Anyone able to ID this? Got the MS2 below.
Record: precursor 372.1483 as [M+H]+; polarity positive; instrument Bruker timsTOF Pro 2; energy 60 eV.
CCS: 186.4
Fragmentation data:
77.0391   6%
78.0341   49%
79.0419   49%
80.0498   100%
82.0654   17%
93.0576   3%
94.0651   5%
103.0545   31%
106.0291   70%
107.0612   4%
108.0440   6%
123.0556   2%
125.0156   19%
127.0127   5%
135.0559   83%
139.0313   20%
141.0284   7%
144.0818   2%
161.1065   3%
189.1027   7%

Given [M+H]+, one obtains M = 372.1483 - 1.0073 = 371.1410 Da.
78 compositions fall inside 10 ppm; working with C20H22ClN3O2 (+2.6 ppm; RDBE 11).
What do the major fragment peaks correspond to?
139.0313 C8H8Cl+, loss of C12H15N3O2
135.0559 C7H7N2O+, loss of C13H16ClNO
125.0156 C7H6Cl+, loss of C13H17N3O2; chlorobenzyl
106.0291 C6H4NO+, loss of C14H19ClN2O
103.0545 C8H7+, loss of C12H16ClN3O2
82.0654 C5H8N+, loss of C15H15ClN2O2
80.0498 C5H6N+, loss of C15H17ClN2O2
79.0419 C5H5N+, loss of C15H18ClN2O2
78.0341 C5H4N+, loss of C15H19ClN2O2
Substructure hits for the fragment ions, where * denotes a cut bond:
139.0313 *CCc1cccc(Cl)c1
125.0156 *Cc1cccc(Cl)c1
106.0291 *C(=O)c1ccncc1
103.0545 *CCc1cccc(*)c1
Result: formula C20H22ClN3O2, SMILES C1CN(C(=O)c2ccncc2)CCC1NC(=O)CCc1cccc(Cl)c1
Isomeric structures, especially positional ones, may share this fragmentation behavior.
